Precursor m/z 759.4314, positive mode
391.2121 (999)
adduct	[2M+Na]+
formula	C21H28N4O2
precursor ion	C42H56N8NaO4+
instrument	Bruker timsTOF Pro 2
collision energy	40 eV
ccs	270.4
